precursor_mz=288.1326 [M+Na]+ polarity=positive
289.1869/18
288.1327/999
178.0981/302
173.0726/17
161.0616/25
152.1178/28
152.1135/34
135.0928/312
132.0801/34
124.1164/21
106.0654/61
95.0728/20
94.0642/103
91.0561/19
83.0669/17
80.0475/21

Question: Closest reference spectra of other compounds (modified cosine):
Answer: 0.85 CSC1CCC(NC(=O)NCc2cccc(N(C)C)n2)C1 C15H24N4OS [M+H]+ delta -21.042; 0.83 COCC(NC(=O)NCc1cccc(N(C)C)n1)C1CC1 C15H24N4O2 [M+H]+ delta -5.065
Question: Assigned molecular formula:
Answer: C13H19N3O3
Question: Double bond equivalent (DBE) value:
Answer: 6
Question: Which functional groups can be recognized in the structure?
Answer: amide
Question: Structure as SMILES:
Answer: CCc1noc(C2(NC(=O)C3CC3)CCOCC2)n1
Question: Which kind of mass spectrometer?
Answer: Bruker timsTOF Pro 2
Question: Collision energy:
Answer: stepped 20/40/60 eV
Question: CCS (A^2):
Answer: 170.7
